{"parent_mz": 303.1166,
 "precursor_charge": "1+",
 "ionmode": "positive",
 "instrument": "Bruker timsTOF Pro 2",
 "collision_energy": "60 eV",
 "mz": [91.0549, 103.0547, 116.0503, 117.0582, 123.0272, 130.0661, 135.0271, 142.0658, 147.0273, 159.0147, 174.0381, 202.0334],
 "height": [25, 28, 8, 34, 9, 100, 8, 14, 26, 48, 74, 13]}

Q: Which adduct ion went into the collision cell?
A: [M+H]+
Q: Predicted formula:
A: C16H18N2O2S
Q: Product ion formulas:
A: 174.0381 C10H8NS+; 159.0147 C9H5NS+; 91.0549 C7H7+
Q: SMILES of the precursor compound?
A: Cc1ccc(-c2nc(C(=O)N3CCOC(C)C3)cs2)cc1
